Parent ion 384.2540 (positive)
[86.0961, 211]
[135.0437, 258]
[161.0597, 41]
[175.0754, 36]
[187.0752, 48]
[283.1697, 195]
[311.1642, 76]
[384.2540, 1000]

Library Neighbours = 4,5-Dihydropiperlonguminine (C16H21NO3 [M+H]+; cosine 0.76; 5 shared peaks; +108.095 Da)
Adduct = [M+H]+
Formula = C24H33NO3
Fragments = 311.1642 C20H23O3+, 283.1697 C19H23O2+, 187.0752 C12H11O2+, 175.0754 C11H11O2+, 161.0597 C10H9O2+, 135.0437 C8H7O2+, 86.0961 C5H12N+
Groups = amide, benzene ring
Smiles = CC(C)CNC(=O)C=CC=CCCCCCCC=Cc1ccc2c(c1)OCO2
Name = guineensine
Reported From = Piper longum, Piper nigrum, Piper retrofractum, Piper sarmentosum and others
Instrument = Orbitrap ID-X
Collision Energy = NCE 20
